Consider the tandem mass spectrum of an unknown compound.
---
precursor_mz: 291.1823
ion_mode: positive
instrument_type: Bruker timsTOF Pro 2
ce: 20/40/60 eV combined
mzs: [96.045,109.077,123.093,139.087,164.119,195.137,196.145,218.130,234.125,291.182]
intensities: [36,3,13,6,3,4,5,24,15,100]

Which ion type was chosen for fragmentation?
[M+H]+
Elemental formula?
C15H22N4O2
What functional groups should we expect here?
tertiary amine; morpholine; pyrazole
Proposed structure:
Cc1cnc(Cn2nc(C)c(C3COCCN3C)c2C)o1
Name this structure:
3-{3,5-dimethyl-1-[(5-methyl-1,3-oxazol-2-yl)methyl]-1H-pyrazol-4-yl}-4-methylmorpholine
